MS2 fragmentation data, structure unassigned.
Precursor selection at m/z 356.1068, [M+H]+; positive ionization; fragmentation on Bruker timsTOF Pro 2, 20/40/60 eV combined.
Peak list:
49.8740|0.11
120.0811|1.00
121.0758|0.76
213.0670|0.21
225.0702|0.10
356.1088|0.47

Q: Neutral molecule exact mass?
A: 355.0991
Q: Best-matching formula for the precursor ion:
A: C18H18N3O3S+
Q: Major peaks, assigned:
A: 121.0758 C7H9N2+, 120.0811 C8H10N+
Q: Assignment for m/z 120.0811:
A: C8H10N+
Q: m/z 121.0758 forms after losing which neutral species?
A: C11H9NO3S
Q: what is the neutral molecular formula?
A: C18H17N3O3S
Q: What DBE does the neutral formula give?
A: 12
Q: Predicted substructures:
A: amide; aniline nitrogen; nitrile; sulfonamide; benzene ring
Q: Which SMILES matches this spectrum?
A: N#Cc1ccc(CC(=O)Nc2cccc(N3CCCS3(=O)=O)c2)cc1
